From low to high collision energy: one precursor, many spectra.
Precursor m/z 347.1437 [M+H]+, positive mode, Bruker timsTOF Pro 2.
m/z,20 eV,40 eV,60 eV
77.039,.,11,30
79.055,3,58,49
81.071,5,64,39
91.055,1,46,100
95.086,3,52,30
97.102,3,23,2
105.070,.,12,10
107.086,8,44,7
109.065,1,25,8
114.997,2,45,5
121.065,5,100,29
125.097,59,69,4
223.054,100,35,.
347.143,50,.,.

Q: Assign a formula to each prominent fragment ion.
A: 125.097 C8H13O+, 121.065 C8H9O+, 114.997 C3H3N2OS+, 109.065 C7H9O+, 107.086 C8H11+, 105.070 C8H9+, 97.102 C7H13+, 95.086 C7H11+
Q: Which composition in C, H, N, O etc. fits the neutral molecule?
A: C18H22N2O3S
Q: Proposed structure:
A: COc1ccccc1Cc1nnc(SCC23CCCC2CCO3)o1
